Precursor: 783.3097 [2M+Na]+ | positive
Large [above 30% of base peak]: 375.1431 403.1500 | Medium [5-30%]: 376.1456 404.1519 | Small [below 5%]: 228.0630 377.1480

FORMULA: C19H20N6O3
GROUPS: amide, benzene ring
SMILES: c1cccc(C(=O)Nc2cccc(-n3nnnc3C)c2)c1OCC(=O)N(C)C
INSTRUMENT: Bruker timsTOF Pro 2
COLLISION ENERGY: 40 eV
CCS: 264.9
